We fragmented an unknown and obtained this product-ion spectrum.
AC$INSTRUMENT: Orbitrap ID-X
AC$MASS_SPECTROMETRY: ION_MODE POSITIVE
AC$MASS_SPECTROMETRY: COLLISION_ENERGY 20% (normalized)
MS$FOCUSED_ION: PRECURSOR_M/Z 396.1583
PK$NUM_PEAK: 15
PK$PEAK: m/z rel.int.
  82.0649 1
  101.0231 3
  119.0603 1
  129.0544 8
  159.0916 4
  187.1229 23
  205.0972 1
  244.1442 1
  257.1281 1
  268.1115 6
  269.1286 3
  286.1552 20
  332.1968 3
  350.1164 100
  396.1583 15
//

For [M+H]+ the neutral molecule weighs 396.1583 - 1.0073 = 395.1510.
Taking C18H25N3O5S from the 59 candidates at 5 ppm (-1.2 ppm error, RDBE 8).
Identify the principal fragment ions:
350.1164 C16H20N3O4S+, loss of ethanol (C2H6O)
332.1968 C18H26N3O3+, loss of sulfur dioxide (O2S)
286.1552 C16H20N3O2+, loss of C2H6O3S
268.1115 C12H18N3O2S+, loss of C6H8O3
187.1229 C12H15N2+, loss of C6H11NO5S
159.0916 C10H11N2+, loss of C8H15NO5S
129.0544 C6H9O3+, loss of C12H17N3O2S
Fragment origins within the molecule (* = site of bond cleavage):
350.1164 *C(=O)CCC(=O)N1CCC(N2c3ccccc3N(C)S2(=O)=O)CC1
332.1968 *N(C)c1ccccc1N(*)C1CCN(C(=O)CCC(=O)OCC)CC1
268.1115 *N1CCC(N2c3ccccc3N(C)S2(=O)=O)CC1
129.0544 *C(=O)CCC(=O)OCC
The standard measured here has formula C18H25N3O5S and structure CCOC(=O)CCC(=O)N1CCC(N2c3ccccc3N(C)S2(=O)=O)CC1.
